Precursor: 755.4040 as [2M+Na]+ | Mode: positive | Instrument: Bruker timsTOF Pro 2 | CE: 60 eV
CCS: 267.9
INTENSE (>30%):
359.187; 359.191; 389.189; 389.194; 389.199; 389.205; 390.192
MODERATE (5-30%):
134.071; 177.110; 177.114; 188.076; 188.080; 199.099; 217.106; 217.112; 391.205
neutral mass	366.2056
formula	C21H26N4O2
fragments	389.194 C21H26N4NaO2+; 188.080 C8H11N3NaO+; 177.110 C7H14N4Na+
groups	amide, benzene ring, pyrazole
smiles	Cc1cc(C(=O)N(C)C2CN(C(=O)CC3CC3Cc3ccccc3)C2)[nH]n1
name	rac-N-(1-{2-[(1R,2R)-2-benzylcyclopropyl]acetyl}azetidin-3-yl)-N,3-dimethyl-1H-pyrazole-5-carboxamide
